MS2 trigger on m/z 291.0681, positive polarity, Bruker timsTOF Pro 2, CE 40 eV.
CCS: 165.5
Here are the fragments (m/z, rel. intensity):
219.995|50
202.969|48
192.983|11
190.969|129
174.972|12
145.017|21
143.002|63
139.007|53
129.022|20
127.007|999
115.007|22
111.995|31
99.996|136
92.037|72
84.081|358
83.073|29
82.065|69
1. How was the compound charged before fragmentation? [M+H]+
2. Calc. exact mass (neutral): 290.0604
3. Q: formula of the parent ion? C10H16ClN4O2S+
4. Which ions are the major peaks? 219.995 C6H7ClN3O2S+, 190.969 C5H4ClN2O2S+, 92.037 C5H4N2+, 84.081 C5H10N+, 82.065 C5H8N+
5. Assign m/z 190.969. C5H4ClN2O2S+
6. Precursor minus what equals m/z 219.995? C4H9N
7. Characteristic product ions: 84.081 = tetrahydropyridinium (piperidine type)
8. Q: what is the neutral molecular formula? C10H15ClN4O2S
9. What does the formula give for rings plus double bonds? 5
10. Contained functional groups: primary amine; aniline nitrogen; sulfonamide; pyridine; piperidine; aryl chloride
11. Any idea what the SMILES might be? Nc1ncc(Cl)cc1S(=O)(=O)N1CCCC(N)C1
